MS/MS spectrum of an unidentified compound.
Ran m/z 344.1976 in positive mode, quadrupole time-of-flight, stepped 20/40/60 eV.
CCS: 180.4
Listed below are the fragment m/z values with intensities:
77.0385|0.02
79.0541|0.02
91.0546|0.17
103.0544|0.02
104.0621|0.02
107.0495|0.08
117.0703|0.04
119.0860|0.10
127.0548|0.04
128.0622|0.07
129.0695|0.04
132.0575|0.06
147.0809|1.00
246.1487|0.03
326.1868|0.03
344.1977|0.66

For [M+H]+ the neutral molecule weighs 344.1976 - 1.0073 = 343.1903.
formula_candidates=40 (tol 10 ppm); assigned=C19H25N3O3; error=+2.1 ppm; rdbe=9
Interpretation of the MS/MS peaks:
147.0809 C10H11O+, loss of C9H15N3O2
128.0622 C10H8+, loss of C9H18N3O3
119.0860 C9H11+, loss of C10H15N3O3
107.0495 C7H7O+, loss of C12H19N3O2; hydroxybenzyl
91.0546 C7H7+, loss of C12H19N3O3; benzyl/tropylium
Cleaved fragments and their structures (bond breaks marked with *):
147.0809 *CCc1ccc2c(c1)CCO2
Result: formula C19H25N3O3, SMILES C1CN(CCc2ccc3c(c2)CCO3)CC(O)(Cc2nc(C)no2)C1
